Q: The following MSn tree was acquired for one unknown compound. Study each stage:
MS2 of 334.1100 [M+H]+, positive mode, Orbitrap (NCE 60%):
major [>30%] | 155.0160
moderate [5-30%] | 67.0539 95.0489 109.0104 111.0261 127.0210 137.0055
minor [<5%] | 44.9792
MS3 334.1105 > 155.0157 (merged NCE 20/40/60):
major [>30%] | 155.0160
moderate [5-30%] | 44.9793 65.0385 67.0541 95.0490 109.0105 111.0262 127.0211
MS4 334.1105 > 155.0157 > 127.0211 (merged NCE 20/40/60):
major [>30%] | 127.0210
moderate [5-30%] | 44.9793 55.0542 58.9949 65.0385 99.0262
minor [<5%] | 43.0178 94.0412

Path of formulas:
C17H20NO4S+ -(C10H13NO2)-> C7H7O2S+ -(CO)-> C6H7OS+
{"formula": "C17H19NO4S", "smiles": "Cc1sc(C(=O)O)cc1CN(C)CC1COc2ccccc2O1"}
